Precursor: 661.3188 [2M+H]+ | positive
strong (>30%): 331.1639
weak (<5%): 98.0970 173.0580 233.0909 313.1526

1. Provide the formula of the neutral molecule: C16H21F3N2O2
2. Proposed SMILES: Cc1cc(C(F)(F)F)ccc1CNC(=O)NC1CCC(O)CC1
3. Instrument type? Bruker timsTOF Pro 2
4. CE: 40 eV
5. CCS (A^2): 255.6
